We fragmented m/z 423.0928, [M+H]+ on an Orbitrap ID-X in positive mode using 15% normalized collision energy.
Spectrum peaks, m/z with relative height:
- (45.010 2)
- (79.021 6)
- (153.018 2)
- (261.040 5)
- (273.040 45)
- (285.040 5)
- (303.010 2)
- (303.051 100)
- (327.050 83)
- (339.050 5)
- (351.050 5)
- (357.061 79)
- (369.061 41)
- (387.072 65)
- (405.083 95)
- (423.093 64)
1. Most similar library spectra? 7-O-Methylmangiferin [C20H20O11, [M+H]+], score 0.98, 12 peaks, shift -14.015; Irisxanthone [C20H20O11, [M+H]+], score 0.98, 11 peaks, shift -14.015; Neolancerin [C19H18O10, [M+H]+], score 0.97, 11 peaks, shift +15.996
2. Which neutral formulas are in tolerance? C19H18O11 (+1.5 ppm), C10H24Cl2N8O2S2 (+3.4 ppm), C12H20FN8O2PS2 (-4.0 ppm); 142 CHNOPSFCl formulas within 5 ppm
3. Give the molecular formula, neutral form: C19H18O11
4. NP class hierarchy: Shikimates and Phenylpropanoids / Xanthones / Plant xanthones
5. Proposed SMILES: O=c1c2cc(O)c(O)cc2oc2cc(O)c(C3OC(CO)C(O)C(O)C3O)c(O)c12
6. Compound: Mangiferin
7. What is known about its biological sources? Mangifera indica, Salacia reticulata and 96 more
